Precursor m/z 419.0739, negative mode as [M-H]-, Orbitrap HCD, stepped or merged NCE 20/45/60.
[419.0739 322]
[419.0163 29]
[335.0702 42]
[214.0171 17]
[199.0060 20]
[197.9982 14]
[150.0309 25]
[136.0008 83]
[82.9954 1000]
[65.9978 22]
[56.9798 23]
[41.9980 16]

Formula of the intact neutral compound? C19H20N2O5S2. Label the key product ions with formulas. 82.9954 C4H3S-. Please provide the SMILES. O=C(NC1CC2CC1CN2S(=O)(=O)c1ccc2c(c1)OCCO2)c1cccs1.
